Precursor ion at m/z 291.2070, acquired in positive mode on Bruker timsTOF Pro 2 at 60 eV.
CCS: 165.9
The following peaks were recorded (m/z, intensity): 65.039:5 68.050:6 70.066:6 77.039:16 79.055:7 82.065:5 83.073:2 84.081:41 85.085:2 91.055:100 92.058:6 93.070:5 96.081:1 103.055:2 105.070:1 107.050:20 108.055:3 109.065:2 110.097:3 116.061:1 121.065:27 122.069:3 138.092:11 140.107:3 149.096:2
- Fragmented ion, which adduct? [M+H]+
- Formula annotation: C17H26N2O2
- Can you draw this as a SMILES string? CCC(Oc1ccccc1C)C(=O)N1CCCC(NC)C1
